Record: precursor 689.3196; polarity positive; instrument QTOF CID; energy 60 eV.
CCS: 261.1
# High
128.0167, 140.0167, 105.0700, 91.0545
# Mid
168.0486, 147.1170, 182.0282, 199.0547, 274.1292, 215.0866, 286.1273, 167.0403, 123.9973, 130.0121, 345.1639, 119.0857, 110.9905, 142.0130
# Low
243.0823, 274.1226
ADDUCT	[2M+H]+
NEUTRAL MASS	344.1558
FORMULA	C19H24N2O2S
PRECURSOR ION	C38H49N4O4S2+
FRAGMENTS	168.0486 C8H10NOS+, 147.1170 C11H15+, 140.0167 C6H6NOS+, 128.0167 C5H6NOS+, 105.0700 C8H9+
SMILES	CC(=O)NCc1ccc(C(=O)NC(C)C(C)(C)c2ccccc2)s1
